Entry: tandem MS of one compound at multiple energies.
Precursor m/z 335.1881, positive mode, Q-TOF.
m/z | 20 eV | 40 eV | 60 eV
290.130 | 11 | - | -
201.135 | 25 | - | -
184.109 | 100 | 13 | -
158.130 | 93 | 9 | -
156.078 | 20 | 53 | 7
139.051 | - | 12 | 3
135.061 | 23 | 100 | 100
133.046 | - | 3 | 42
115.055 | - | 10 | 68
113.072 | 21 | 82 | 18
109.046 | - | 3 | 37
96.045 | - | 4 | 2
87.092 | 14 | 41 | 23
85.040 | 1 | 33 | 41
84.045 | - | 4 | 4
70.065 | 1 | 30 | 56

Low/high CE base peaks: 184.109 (C8H14N3O2+) / 135.061 (C9H8F+).
{"adduct": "[M+H]+", "fragments": "290.130 C15H17FN3O2+, 201.135 C8H17N4O2+, 184.109 C8H14N3O2+, 158.130 C7H16N3O+, 156.078 C6H10N3O2+, 139.051 C6H7N2O2+, 135.061 C9H8F+, 133.046 C9H6F+", "formula": "C17H23FN4O2", "smiles": "CCNC(=O)N1CCC(NC(=O)NC2CCc3ccc(F)cc32)C1", "name": "N-ethyl-3-{[(6-fluoro-2,3-dihydro-1H-inden-1-yl)carbamoyl]amino}pyrrolidine-1-carboxamide"}
